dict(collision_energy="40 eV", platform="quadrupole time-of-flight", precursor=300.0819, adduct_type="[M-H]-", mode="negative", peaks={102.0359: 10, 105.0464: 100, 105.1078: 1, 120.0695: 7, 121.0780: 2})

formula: C15H15N3O2S
smiles: Cc1cc(C)nc(NS(=O)(=O)Cc2ccc(C#N)cc2)c1
name: 1-(4-cyanophenyl)-N-(4,6-dimethylpyridin-2-yl)methanesulfonamide
